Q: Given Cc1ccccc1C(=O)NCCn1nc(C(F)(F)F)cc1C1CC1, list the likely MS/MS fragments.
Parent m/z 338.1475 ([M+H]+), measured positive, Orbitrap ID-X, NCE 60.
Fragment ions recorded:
strong (>30%): 119.0489 [C8H7O+] 91.0539 [C7H7+]
medium (5-30%): 109.0645 162.0912 [C10H12NO+]
weak (<5%): 107.0488 [C7H7O+]
